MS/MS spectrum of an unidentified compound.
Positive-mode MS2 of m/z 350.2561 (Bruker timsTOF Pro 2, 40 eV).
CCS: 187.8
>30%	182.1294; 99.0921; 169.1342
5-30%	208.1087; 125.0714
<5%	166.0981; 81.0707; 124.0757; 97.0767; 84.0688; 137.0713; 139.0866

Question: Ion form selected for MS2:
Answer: [M+H]+
Question: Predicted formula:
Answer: C18H31N5O2
Question: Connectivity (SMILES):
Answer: Cc1cc(CN2CCN(C(=O)NCC3(N(C)C)CCCC3)CC2)no1
